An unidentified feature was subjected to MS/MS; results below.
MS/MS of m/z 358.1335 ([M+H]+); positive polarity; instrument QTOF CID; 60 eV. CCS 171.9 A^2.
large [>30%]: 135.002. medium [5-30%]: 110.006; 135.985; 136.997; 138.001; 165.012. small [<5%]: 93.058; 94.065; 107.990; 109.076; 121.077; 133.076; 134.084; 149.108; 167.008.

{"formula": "C17H19N5O2S", "groups": "amide; pyrrolidine; thiophene; pyrazole; pyrimidine", "smiles": "Cc1n[nH]c(C)c1C1CCCN1C(=O)Cn1cnc2sccc2c1=O"}
